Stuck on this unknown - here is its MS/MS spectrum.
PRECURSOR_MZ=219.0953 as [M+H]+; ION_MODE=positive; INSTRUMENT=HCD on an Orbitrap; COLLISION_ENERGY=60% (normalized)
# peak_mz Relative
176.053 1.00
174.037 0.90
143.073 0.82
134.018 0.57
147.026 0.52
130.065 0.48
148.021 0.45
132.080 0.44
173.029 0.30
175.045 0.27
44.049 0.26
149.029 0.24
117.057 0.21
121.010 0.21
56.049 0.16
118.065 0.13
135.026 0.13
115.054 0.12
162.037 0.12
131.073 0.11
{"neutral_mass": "218.0878", "precursor_ion": "C12H15N2S+", "fragments": "176.053 C10H10NS+, 174.037 C10H8NS+, 148.021 C8H6NS+, 147.026 C9H7S+, 134.018 C8H6S+", "formula": "C12H14N2S", "rdbe": "7", "groups": "secondary amine; aniline nitrogen; benzene ring; piperazine; thiophene", "smiles": "c1cc(N2CCNCC2)c2ccsc2c1"}
